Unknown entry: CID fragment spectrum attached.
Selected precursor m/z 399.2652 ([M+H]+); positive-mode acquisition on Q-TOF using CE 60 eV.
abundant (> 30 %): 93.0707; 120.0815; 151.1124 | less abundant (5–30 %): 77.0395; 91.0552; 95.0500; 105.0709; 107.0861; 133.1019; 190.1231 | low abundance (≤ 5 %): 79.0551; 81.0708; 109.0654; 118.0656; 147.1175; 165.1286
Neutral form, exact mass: 398.2569. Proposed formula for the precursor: C24H35N2O3+. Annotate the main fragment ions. 190.1231 C12H16NO+; 151.1124 C10H15O+; 120.0815 C8H10N+; 107.0861 C8H11+; 105.0709 C8H9+; 95.0500 C6H7O+; 93.0707 C7H9+; 91.0552 C7H7+. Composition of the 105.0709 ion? C8H9+. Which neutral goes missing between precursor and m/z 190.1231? C12H19NO2. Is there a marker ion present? 91.0552 = benzyl/tropylium, 77.0395 = phenyl. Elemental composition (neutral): C24H34N2O3. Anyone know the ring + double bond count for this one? 9. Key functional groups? amide; alcohol; tertiary amine; benzene ring; morpholine. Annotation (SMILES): O=C(CC12CC3CC(CC(O)(C3)C1)C2)NCc1ccccc1CN1CCOCC1.
